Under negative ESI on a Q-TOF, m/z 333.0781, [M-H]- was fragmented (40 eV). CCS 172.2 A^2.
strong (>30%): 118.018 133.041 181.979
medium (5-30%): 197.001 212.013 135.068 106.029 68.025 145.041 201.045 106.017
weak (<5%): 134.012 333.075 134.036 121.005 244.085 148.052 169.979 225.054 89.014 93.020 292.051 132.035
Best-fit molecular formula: C13H14N6O3S
Top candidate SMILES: n12ncnc1C(NS(=O)(=O)c1cnc3onc(C)c3c1)CCC2
